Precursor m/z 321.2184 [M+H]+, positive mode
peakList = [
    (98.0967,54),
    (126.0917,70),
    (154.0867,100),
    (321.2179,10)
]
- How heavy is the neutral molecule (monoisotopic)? 320.2100
- Candidate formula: C18H28N2O3
- SMILES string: O=C1CCCCCN1CC(=O)N1CC2(CCOCC2)C1C1CC1
- What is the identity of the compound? 1-(2-{1-cyclopropyl-7-oxa-2-azaspiro[3.5]nonan-2-yl}-2-oxoethyl)azepan-2-one
- Which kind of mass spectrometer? Bruker timsTOF Pro 2
- Which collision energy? 20/40/60 eV combined
- CCS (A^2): 177.0
